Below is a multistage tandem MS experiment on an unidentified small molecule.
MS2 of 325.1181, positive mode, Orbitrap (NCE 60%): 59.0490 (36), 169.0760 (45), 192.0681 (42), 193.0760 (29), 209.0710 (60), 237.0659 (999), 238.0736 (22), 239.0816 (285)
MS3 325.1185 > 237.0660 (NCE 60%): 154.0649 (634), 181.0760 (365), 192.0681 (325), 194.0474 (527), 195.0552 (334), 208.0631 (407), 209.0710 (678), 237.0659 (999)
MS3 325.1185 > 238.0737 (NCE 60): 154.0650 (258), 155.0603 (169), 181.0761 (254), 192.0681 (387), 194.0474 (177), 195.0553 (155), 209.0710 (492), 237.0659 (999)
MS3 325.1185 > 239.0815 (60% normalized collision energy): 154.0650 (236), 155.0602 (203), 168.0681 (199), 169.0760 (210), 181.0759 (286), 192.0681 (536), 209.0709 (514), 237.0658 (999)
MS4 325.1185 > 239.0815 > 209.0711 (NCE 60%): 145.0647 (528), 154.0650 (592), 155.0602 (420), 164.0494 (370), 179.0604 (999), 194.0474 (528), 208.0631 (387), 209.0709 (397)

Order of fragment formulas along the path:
C18H17N2O4+ -(C4H8O2)-> C14H9N2O2+
C18H17N2O4+ -(C4H7O2)-> C14H10N2O2+
C18H17N2O4+ -(C4H6O2)-> C14H11N2O2+ -(CH2O)-> C13H9N2O+
Precursor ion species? [M+H]+
Neutral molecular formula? C18H16N2O4
Structure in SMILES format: CC(C)(Oc1cc2c(cc1-c1cncc(C#N)c1)CCO2)C(=O)O
